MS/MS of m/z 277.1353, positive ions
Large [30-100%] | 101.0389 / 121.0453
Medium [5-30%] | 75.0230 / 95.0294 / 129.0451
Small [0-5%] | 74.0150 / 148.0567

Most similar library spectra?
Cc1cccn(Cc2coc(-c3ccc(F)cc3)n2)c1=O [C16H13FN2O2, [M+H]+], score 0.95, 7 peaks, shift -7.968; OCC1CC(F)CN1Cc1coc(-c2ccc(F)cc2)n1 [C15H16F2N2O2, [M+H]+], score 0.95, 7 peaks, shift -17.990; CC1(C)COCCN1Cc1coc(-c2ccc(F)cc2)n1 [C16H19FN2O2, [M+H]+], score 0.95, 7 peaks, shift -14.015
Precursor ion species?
[M+H]+
Formulas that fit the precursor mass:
C16H21O2P (+0.4 ppm), C15H17FN2O2 (+2.2 ppm), C10H18ClFN6 (+5.3 ppm); 19 CHNOPSFCl formulas within 10 ppm
Which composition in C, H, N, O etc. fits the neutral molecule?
C15H17FN2O2
What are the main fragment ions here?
148.0567 C9H7FN+, 95.0294 C6H4F+, 75.0230 C6H3+
Canonical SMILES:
CC1COCCN1Cc1coc(-c2ccc(F)cc2)n1
Q: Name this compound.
4-{[2-(4-fluorophenyl)-1,3-oxazol-4-yl]methyl}-3-methylmorpholine
Instrument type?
Bruker timsTOF Pro 2
CE:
60 eV
Collision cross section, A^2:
163.2
